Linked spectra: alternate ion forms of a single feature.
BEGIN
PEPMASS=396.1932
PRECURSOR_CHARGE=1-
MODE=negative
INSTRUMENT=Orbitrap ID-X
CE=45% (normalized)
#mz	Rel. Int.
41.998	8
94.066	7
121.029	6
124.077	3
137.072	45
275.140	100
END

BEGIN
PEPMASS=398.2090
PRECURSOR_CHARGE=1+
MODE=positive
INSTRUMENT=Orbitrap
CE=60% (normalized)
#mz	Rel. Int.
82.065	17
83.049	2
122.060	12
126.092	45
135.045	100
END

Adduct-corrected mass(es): 397.2005 from 396.1932 as [M-H]-, 397.2017 from 398.2090 as [M+H]+.
Chemical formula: C22H27N3O4
Fragment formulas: from the [M-H]- precursor, 275.140 C15H19N2O3-; 137.072 C7H9N2O-; 121.029 C7H5O2-; 94.066 C6H8N-; 41.998 CNO-
Putative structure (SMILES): Cc1cc(C)c(C(=O)N2CCC(CC(=O)NCc3ccc4c(c3)OCO4)CC2)[nH]1
Name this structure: N-[(2H-1,3-BENZODIOXOL-5-YL)METHYL]-2-[1-(3,5-DIMETHYL-1H-PYRROLE-2-CARBONYL)PIPERIDIN-4-YL]ACETAMIDE
